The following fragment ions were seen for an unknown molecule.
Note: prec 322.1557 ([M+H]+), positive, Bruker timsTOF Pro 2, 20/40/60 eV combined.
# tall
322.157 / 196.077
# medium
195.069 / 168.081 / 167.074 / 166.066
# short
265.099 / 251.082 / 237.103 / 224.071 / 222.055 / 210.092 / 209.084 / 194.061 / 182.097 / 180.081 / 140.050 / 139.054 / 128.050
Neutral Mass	321.1477
Precursor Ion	C19H20N3O2+
Fragments	265.099 C16H13N2O2+, 210.092 C14H12NO+, 196.077 C13H10NO+, 195.069 C13H9NO+, 194.061 C13H8NO+, 168.081 C12H10N+, 167.074 C12H9N+, 166.066 C12H8N+
Formula	C19H19N3O2
Rdbe	12
Groups	amide; tertiary amine; benzene ring; pyridine; piperazine; furan
Smiles	CN1CCN(C(=O)c2cc(-c3ccco3)nc3ccccc23)CC1
